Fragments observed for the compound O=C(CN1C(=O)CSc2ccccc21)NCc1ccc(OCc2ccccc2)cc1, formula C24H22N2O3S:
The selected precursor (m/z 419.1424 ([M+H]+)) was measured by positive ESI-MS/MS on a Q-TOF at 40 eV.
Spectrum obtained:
Large (above 30% of base peak): 91.055,150.038 | Medium (5-30%): 151.047,197.096 | Small (below 5%): 293.174
